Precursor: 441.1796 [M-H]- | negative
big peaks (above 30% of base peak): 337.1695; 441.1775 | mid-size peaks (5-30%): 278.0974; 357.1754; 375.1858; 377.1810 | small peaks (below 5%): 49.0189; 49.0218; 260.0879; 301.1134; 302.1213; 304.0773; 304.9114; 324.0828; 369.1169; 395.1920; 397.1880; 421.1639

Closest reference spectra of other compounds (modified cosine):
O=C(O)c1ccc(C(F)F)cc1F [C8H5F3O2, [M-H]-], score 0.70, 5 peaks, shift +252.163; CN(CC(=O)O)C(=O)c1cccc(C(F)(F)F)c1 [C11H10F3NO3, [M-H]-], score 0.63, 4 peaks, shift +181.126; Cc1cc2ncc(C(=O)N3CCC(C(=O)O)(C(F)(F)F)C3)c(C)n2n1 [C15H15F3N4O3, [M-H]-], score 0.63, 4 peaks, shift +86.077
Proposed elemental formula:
C25H25F3N2O2
Molecular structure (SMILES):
CC1Cc2c([nH]c3ccccc23)C(c2c(F)cc(C=CC(=O)O)cc2F)N1CC(C)(C)F
MS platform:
Orbitrap ID-X
CE:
NCE 20%
